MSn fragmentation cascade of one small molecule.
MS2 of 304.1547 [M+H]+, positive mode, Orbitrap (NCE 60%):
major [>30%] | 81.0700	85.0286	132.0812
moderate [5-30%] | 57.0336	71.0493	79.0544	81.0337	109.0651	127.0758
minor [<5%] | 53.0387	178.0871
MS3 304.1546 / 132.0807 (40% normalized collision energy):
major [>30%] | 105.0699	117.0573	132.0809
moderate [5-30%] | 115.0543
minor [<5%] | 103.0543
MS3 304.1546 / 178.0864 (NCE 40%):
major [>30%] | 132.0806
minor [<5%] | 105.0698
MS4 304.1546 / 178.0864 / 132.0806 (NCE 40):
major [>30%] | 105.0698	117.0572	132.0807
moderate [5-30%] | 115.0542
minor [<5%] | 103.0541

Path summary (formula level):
C17H22NO4+, minus C8H12O4 gives C9H10N+
C17H22NO4+, minus C7H10O2 gives C10H12NO2+, minus CH2O2 gives C9H10N+
{"formula": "C17H21NO4", "smiles": "O=C(O)C1c2ccccc2CCN1C(=O)CCC1CCCO1"}
